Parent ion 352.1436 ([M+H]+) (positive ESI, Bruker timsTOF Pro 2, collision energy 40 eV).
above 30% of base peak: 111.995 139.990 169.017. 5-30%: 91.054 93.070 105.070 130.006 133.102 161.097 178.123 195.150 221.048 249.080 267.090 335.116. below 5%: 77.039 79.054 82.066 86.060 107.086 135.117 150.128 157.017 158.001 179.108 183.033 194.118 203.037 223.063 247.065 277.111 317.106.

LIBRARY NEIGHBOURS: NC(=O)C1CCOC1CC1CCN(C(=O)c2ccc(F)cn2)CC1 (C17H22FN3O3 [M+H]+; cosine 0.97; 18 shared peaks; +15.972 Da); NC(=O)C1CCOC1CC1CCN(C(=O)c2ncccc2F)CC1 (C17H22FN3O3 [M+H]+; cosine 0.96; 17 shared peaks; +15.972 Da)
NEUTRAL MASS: 351.1350
FORMULA: C17H22ClN3O3
RDBE: 8
GROUPS: amide, pyridine, piperidine, aryl chloride
SMILES: NC(=O)C1CCOC1CC1CCN(C(=O)c2ccc(Cl)cn2)CC1
